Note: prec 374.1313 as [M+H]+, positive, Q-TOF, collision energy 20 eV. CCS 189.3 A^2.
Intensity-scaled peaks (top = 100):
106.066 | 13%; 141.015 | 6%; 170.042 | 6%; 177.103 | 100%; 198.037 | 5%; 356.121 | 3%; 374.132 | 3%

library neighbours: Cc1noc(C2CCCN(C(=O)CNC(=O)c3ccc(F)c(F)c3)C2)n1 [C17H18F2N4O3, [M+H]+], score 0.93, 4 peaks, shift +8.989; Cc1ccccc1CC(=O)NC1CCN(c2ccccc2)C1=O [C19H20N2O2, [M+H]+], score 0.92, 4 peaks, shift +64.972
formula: C19H17F2N3O3
neutral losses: H2O (water) to 356.121
groups: amide, lactam, benzene ring, aryl fluoride
smiles: O=C(CNC(=O)c1ccc(F)c(F)c1)NC1CCN(c2ccccc2)C1=O
